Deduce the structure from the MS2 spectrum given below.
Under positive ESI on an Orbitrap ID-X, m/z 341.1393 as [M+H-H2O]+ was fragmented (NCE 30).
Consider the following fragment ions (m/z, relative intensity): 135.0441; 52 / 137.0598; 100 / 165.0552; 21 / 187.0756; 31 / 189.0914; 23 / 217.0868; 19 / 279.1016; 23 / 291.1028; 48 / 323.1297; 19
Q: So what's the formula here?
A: C20H22O6
Q: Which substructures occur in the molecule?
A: ester, lactone, ketone, alcohol
Q: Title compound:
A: Deoxypumilin
Q: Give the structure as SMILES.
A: C=C1C(=O)OC2C3C(C)=CC(=O)C3=C(C)C(OC(=O)C(C)=CC)C(O)C12
